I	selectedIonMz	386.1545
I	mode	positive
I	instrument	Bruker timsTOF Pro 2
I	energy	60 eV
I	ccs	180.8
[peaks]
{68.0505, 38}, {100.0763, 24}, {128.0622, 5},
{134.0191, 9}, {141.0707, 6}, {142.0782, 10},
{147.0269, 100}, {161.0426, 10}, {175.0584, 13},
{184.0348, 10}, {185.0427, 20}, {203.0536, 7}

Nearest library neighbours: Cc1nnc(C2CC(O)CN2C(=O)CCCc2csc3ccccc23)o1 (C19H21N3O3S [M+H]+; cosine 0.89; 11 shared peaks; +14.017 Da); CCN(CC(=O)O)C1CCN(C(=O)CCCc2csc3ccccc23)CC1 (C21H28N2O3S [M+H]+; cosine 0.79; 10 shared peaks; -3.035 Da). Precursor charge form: [M+H]+. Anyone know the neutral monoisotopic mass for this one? 385.1460. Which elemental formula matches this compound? C20H23N3O3S. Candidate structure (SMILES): COC1CC(c2nnc(C)o2)N(C(=O)CCCc2csc3ccccc23)C1.
